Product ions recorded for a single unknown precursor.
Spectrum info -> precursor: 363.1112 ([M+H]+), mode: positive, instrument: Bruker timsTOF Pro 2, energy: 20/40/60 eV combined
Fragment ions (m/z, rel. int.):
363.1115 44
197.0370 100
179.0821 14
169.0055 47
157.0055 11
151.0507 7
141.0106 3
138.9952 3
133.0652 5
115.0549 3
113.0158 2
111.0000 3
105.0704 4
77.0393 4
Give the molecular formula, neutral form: C18H19ClN2O4
Deduced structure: CCOC(=O)c1ccc(NCc2cc(Cl)c3c(c2)OCCCO3)nc1
